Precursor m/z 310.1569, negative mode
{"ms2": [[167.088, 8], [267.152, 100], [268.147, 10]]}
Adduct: [M-H]-
Candidate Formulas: C15H22FN3O3 (-1.1 ppm), C18H21N3O2 (+2.6 ppm), C13H19F2N7 (-9.1 ppm); 25 CHNOPSFCl formulas within 10 ppm
Formula: C18H21N3O2
Fragments: 268.147 C16H18N3O-, 267.152 C17H19N2O-, 167.088 C13H11-
Smiles: Cc1cccc(-c2cccc(CNC(=O)C(C)NC(N)=O)c2)c1
Instrument: Bruker timsTOF Pro 2
Collision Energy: 20 eV
Ccs: 181.6
